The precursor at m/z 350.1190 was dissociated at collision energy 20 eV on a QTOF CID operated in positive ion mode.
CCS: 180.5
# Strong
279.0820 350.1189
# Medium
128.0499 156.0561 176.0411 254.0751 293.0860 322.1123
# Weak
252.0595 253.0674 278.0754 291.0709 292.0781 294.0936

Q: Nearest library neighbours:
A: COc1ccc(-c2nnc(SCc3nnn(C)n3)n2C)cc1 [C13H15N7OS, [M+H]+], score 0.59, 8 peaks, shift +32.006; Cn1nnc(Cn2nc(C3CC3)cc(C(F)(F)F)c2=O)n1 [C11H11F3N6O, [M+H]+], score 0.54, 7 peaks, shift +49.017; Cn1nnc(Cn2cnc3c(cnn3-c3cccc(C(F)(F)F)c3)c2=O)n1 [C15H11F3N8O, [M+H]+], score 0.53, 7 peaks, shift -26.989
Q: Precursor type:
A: [M+H]+
Q: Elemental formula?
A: C17H15N7S
Q: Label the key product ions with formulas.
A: 254.0751 C14H12N3S+, 253.0674 C14H11N3S+
Q: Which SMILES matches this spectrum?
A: Cn1nnc(CSc2nnc(-c3ccccc3)n2-c2ccccc2)n1
Q: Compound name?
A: 5-{[(4,5-diphenyl-4H-1,2,4-triazol-3-yl)sulfanyl]methyl}-2-methyl-2H-1,2,3,4-tetrazole
